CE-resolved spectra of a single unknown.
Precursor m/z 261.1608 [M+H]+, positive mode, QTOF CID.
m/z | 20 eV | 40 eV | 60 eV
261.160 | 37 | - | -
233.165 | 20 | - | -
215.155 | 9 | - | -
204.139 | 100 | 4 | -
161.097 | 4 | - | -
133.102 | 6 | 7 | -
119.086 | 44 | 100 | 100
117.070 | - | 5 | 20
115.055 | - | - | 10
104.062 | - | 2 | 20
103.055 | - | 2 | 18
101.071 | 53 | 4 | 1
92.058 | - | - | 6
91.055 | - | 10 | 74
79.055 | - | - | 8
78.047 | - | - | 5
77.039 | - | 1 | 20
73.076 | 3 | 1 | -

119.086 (C9H11+) becomes the base peak at high energy, while 204.139 (C13H18NO+) holds that role at low energy.
1. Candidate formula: C15H20N2O2
2. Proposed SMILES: Cc1ccc(CCC(=O)N2CCNC(=O)C2)c(C)c1
